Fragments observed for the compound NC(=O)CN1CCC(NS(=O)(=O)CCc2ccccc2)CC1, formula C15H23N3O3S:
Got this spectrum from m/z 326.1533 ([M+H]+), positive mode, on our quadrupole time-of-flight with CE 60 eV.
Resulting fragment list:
111.092 23
105.070 100
103.055 32
96.081 41
84.081 23
79.054 31
77.039 34
68.050 5
CCS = 175.7
